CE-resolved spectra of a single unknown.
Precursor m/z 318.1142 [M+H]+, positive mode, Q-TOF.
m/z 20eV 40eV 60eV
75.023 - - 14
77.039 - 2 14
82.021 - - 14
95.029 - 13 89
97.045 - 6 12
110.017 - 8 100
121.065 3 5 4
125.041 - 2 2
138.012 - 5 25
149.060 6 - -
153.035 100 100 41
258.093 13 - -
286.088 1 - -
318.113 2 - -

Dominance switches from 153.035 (C8H6FO2+) to 110.017 (C6H3FO+) across the collision energy range.
FRAGMENTS: 258.093 C15H13FNO2+; 153.035 C8H6FO2+; 138.012 C7H3FO2+; 110.017 C6H3FO+; 97.045 C6H6F+; 95.029 C6H4F+; 82.021 C5H3F+; 77.039 C6H5+
FORMULA: C17H16FNO4
SMILES: COC(=O)C(NC(=O)c1cc(F)ccc1OC)c1ccccc1
